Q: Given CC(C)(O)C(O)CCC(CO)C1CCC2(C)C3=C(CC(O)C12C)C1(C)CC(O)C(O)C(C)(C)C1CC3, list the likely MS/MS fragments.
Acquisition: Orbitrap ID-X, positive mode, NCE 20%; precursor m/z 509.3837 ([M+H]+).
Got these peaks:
tall: 129.091 [C7H13O2+] / 437.342 [C30H45O2+] / 455.352 [C30H47O3+]
medium: 143.107 [C8H15O2+] / 285.222 [C20H29O+] / 419.331 / 425.342 [C29H45O2+] / 443.352 [C29H47O3+]
